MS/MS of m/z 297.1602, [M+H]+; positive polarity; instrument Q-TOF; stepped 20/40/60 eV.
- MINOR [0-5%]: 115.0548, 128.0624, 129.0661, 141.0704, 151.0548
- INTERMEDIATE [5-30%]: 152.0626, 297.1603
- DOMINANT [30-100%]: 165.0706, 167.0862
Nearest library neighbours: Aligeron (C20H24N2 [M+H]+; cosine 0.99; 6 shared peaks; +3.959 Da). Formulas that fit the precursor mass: C11H20N8S (-0.8 ppm), C18H20N2O2 (+1.5 ppm), C12H26Cl2N4 (-1.8 ppm), C13H21ClN6 (+4.4 ppm), C14H26ClFO3 (-8.5 ppm); 25 CHNOPSFCl formulas within 10 ppm. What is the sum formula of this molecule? C18H20N2O2. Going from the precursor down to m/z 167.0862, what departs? C5H10N2O2. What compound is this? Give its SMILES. NC(=O)C1CN(Cc2cccc(-c3ccccc3)c2)CCO1.
